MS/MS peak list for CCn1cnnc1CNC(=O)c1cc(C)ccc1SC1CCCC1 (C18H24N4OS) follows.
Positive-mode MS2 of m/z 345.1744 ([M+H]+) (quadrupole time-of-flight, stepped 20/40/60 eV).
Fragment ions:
201.074	999	C13H13S+
345.175	462	C18H25N4OS+
219.084	219	C13H15OS+
186.050	215	C12H10S+
151.022	201	C8H7OS+
168.094	134
175.058	116	C11H11S+
171.027	106	C11H7S+
123.027	93	C7H7S+
163.058	84	C10H11S+
185.042	78	C12H9S+
203.071	67
199.058	60	C13H11S+
161.043	54	C10H9S+
142.079	51
148.035	47	C9H8S+
167.086	45
153.070	44
127.099	42	C5H11N4+
149.042	41	C9H9S+
CCS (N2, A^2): 184.8
